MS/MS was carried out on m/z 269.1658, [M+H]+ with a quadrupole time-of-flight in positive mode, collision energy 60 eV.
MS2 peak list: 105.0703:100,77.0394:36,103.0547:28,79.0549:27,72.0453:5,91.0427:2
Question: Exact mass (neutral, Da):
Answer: 268.1576
Question: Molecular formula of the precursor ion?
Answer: C17H21N2O+
Question: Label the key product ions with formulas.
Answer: 105.0703 C8H9+; 103.0547 C8H7+; 79.0549 C6H7+; 77.0394 C6H5+; 72.0453 C3H6NO+
Question: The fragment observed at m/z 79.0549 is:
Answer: C6H7+
Question: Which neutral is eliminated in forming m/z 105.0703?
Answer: C9H12N2O
Question: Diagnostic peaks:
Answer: 77.0394 = phenyl
Question: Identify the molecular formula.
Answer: C17H20N2O
Question: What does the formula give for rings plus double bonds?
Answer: 9
Question: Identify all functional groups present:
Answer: amide, aniline nitrogen, benzene ring
Question: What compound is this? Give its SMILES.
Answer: Cc1cccc(CNc2ccc(C(=O)N(C)C)cc2)c1
